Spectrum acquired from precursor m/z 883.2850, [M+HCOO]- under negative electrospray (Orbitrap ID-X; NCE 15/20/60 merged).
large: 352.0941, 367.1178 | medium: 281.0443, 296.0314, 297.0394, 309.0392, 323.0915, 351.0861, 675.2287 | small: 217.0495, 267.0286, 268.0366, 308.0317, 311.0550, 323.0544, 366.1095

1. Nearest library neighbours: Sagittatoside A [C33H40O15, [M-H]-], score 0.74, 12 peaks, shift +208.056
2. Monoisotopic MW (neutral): 838.2895
3. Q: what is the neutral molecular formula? C39H50O20
4. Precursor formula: C40H51O22-
5. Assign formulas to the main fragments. 675.2287 C33H39O15-, 367.1178 C21H19O6-, 366.1095 C21H18O6-
6. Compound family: Phenylpropanoids and polyketides / Flavonoids
7. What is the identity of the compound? Epimedin A1
8. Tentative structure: COc1ccc(-c2oc3c(CC=C(C)C)c(OC4OC(CO)C(O)C(O)C4O)cc(O)c3c(=O)c2OC2OC(C)C(O)C(OC3OC(CO)C(O)C(O)C3O)C2O)cc1
9. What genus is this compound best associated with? Vancouveria
